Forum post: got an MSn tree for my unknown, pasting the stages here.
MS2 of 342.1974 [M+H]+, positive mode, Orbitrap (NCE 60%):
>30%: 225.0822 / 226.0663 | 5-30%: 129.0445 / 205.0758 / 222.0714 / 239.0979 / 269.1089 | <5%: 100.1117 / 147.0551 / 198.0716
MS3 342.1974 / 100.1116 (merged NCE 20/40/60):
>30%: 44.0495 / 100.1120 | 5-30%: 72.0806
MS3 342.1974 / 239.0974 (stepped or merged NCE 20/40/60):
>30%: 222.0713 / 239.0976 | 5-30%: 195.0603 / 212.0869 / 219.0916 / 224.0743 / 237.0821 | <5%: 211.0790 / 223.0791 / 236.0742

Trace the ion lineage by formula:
C20H25FN3O+, minus C14H11FN2O gives C6H14N+
C20H25FN3O+, minus C5H13NO gives C15H12FN2+
What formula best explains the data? C20H24FN3O
Suggested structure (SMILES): CCN(CC)CCN1C(=O)c2ccccc2NC1c1cccc(F)c1
